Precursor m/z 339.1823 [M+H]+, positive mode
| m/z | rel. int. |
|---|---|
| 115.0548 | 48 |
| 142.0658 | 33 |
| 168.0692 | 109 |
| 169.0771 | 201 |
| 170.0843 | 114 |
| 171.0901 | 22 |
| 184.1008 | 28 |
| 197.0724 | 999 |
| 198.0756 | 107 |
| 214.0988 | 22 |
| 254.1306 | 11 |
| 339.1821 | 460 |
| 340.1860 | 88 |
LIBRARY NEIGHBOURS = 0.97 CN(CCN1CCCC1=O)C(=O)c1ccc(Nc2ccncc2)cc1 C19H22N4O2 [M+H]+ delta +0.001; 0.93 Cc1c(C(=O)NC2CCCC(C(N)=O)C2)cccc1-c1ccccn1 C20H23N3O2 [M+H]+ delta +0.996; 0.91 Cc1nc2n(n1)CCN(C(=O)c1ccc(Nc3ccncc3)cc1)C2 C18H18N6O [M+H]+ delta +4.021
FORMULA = C19H22N4O2
FRAGMENTS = 197.0724 C12H9N2O+, 170.0843 C11H10N2+, 169.0771 C11H9N2+, 168.0692 C11H8N2+, 142.0658 C10H8N+
GROUPS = amide; lactam; aniline nitrogen; benzene ring; pyridine
SMILES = C(CCN1CCCC1=O)NC(=O)c1ccc(Nc2ccncc2)cc1
NAME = N-[3-(2-oxopyrrolidin-1-yl)propyl]-4-[(pyridin-4-yl)amino]benzamide
INSTRUMENT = Bruker timsTOF Pro 2
COLLISION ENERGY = stepped 20/40/60 eV
CCS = 196.5
